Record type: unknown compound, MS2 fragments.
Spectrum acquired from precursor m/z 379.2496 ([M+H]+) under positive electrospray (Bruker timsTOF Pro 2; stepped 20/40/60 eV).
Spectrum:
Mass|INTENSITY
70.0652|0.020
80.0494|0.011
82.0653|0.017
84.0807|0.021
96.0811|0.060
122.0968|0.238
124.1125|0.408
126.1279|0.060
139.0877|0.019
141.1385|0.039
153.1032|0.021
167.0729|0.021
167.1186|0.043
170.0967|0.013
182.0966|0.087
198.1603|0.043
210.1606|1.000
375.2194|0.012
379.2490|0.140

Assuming [M+H]+, what neutral mass results? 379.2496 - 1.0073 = 378.2423 Da.
10 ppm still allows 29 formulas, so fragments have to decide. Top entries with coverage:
C23H30N4O +1.0 ppm, 99%
C20H31FN4O2 -2.1 ppm, 95%
C21H35N2O2P -3.4 ppm, 94%
C17H32F2N4O3 -5.1 ppm, 94%
We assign C23H30N4O, which fits the MS/MS peaks best (+1.0 ppm; RDBE = 11).
Product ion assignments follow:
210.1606 C11H20N3O+, loss of C12H11N
182.0966 C13H12N+, loss of C10H19N3O
167.1186 C9H15N2O+, loss of C14H16N2
126.1279 C8H16N+, loss of C15H15N3O
124.1125 C8H14N+, loss of C15H17N3O
122.0968 C8H12N+, loss of C15H19N3O
96.0811 C6H10N+, loss of C17H21N3O
Observed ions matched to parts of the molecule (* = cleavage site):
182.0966 *CC=C(CC*)c1c[nH]c2ccccc12
167.1186 *C(=O)NC1CCN(C2CC2)CC1
126.1279 *C1CCN(C2CC2)CC1
124.1125 *C1CCN(C2CC2)CC1
Solution: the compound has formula C23H30N4O and SMILES C1C=C(c2c[nH]c3ccccc23)CCN1CC(=O)NC1CCN(C2CC2)CC1.
